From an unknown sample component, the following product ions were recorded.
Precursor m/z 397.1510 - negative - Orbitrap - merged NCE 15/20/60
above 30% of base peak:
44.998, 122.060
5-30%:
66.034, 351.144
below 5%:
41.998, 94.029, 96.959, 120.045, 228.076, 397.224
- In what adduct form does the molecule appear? [M+HCOO]-
- Neutral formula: C19H20N4O3
- Give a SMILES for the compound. C1CCCc2onc(C(=O)NCC(O)c3ccc(-n4cccn4)cc3)c21
